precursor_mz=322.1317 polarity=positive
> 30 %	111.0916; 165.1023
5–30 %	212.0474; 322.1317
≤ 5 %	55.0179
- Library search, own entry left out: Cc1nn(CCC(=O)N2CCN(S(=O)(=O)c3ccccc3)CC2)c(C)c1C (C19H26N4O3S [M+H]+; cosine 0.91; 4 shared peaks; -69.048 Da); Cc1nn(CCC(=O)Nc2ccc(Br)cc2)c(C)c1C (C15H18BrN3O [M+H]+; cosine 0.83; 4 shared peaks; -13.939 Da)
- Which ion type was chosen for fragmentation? [M+H]+
- Formula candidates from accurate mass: C16H20ClN3O2 (+0.1 ppm), C7H22ClFN7O2P (-0.3 ppm), C11H20ClF4N3O (+4.1 ppm); 22 CHNOPSFCl formulas within 5 ppm
- Assigned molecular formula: C16H20ClN3O2
- Write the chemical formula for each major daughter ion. 212.0474 C10H11ClNO2+, 165.1023 C9H13N2O+, 111.0916 C6H11N2+
- Molecular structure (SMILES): COc1ccc(Cl)cc1NC(=O)CCn1nc(C)c(C)c1C
- MS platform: Orbitrap ID-X
- Collision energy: 20% (normalized)
